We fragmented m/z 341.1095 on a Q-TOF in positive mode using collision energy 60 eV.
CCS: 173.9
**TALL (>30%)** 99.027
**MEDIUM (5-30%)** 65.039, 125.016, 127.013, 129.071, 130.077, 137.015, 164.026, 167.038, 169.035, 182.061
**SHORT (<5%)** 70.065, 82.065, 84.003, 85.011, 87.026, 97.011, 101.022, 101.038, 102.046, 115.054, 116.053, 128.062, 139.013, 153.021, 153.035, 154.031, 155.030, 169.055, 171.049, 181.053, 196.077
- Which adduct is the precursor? [M+H]+
- formula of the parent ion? C16H22ClN2O2S+
- Which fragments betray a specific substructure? 125.016 = chlorobenzyl
- Neutral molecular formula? C16H21ClN2O2S
- Propose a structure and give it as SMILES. O=C(NCC1(O)CCSC1)NCC1(c2ccc(Cl)cc2)CC1
